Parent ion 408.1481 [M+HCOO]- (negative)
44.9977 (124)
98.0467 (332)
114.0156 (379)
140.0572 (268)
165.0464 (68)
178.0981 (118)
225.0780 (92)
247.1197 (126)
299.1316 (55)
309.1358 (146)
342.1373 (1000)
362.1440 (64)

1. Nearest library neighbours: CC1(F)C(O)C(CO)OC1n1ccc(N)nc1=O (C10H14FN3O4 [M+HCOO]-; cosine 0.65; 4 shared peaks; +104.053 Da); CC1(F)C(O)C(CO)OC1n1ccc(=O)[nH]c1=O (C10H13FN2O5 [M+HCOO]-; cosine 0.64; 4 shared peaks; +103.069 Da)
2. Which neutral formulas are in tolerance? C14H26ClN5O2S (+0.9 ppm), C12H19F6N5O (+1.4 ppm), C19H25NO4S (-1.5 ppm), C17H19F2N5O2 (-2.2 ppm), C16H26FNO5S (-4.6 ppm); 37 CHNOPSFCl formulas within 5 ppm
3. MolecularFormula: C17H19F2N5O2
4. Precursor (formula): C18H20F2N5O4-
5. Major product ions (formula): 342.1373 C17H17FN5O2-; 309.1358 C17H17N4O2-; 247.1197 C12H15N4O2-; 178.0981 C9H12N3O-; 165.0464 C8H6FN2O-; 114.0156 C5H2F2N-
6. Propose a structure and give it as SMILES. CCn1nc2c(cc1=O)CN(C(=O)NC(C)c1c(F)cncc1F)CC2
7. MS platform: Orbitrap ID-X
8. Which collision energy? 20% (normalized)
